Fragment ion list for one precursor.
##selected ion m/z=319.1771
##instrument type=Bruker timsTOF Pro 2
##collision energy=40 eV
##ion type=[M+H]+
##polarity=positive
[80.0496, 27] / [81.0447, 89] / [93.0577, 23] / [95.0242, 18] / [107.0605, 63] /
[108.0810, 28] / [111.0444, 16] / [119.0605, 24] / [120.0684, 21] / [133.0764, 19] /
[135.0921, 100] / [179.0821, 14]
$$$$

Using [M+H]+, the arithmetic 319.1771 - 1.0073 gives 318.1698 Da for M.
My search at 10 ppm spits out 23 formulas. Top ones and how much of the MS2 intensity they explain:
C16H22N4O3 +2.0 ppm, 100%
C10H23N8O2P +5.2 ppm, 100%
C9H19FN10O2 +6.8 ppm, 100%
Rather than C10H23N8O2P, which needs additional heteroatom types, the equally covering C16H22N4O3 is selected (+2.0 ppm, RDBE 8).
Which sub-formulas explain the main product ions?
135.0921 C8H11N2+, loss of C8H12N2O3
133.0764 C8H9N2+, loss of C8H14N2O3
120.0684 C7H8N2+, loss of C9H15N2O3
119.0605 C7H7N2+, loss of C9H16N2O3
108.0810 C7H10N+, loss of C9H13N3O3
107.0605 C6H7N2+, loss of C10H16N2O3
93.0577 C6H7N+, loss of C10H16N3O3
81.0447 C4H5N2+, loss of C12H18N2O3
80.0496 C5H6N+, loss of C11H17N3O3
Parts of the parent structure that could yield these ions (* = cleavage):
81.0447 *C(*)c1cn[nH]c1
80.0496 *CN(*)CC1CC1
Taken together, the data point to O=C1CN(C(=O)C2CCCOC2c2cn[nH]c2)CN1CC1CC1 (C16H22N4O3).
